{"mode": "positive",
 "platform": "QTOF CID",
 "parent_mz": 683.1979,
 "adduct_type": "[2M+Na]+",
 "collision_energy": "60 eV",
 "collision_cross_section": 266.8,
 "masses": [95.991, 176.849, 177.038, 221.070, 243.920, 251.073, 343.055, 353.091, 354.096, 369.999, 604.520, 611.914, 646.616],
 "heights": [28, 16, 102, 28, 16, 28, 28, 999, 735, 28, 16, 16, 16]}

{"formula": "C17H18N2O3S", "precursor_ion": "C34H36N4NaO6S2+", "smiles": "COC(=O)CC(NC(=O)c1cccnc1)c1ccc(SC)cc1"}
